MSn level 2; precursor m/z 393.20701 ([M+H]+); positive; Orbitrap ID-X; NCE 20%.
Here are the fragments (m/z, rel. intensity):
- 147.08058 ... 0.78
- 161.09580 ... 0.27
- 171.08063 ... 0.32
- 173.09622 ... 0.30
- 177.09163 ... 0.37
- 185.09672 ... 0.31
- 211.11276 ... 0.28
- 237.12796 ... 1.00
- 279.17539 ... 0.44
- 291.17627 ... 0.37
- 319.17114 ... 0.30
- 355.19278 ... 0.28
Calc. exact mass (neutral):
392.1999
Formula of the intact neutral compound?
C22H29FO5
RDBE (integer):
8
Key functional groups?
ketone; alcohol; steroid-type tetracycle
Deduced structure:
CC1CC2C3CCC4=CC(=O)C=CC4(C)C3(F)C(O)CC2(C)C1(O)C(=O)CO
